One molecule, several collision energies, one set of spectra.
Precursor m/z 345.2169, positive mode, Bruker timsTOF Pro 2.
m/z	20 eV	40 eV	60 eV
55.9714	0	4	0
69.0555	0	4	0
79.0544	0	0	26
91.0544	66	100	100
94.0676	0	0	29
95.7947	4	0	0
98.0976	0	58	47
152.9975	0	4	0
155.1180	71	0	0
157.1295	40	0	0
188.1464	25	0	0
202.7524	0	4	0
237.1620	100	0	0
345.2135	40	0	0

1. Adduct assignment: [M+H]+
2. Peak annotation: 155.1180 C8H15N2O+, 98.0976 C6H12N+, 91.0544 C7H7+, 79.0544 C6H7+
3. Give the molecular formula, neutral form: C20H28N2O3
4. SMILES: CC(=O)NCC1CCN(C(=O)C2CC(OCc3ccccc3)C2)CC1
